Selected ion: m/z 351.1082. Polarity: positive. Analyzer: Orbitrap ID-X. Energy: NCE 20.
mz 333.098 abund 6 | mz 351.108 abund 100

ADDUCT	[M+H]+
FORMULA	C18H14N4O4
FRAGMENTS	333.098 C18H13N4O3+
SMILES	O=C(O)c1cccc(Nc2ccnc(Nc3cccc(C(=O)O)c3)n2)c1
